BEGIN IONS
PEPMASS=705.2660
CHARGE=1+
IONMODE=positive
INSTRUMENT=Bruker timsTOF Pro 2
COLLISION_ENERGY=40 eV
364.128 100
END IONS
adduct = [2M+Na]+
formula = C18H19N3O4
fragments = 364.128 C18H19N3NaO4+
